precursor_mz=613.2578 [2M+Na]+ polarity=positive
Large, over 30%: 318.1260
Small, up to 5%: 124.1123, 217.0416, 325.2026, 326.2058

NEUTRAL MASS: 295.1354
FORMULA: C14H21N3O2S
RDBE: 6
GROUPS: urea; morpholine; thiazole
SMILES: Cc1cnc(C(NC(=O)N2CCOCC2C)C2CC2)s1
NAME: N-[cyclopropyl(5-methyl-1,3-thiazol-2-yl)methyl]-3-methylmorpholine-4-carboxamide
INSTRUMENT: Bruker timsTOF Pro 2
COLLISION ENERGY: 20/40/60 eV combined
CCS: 248.6
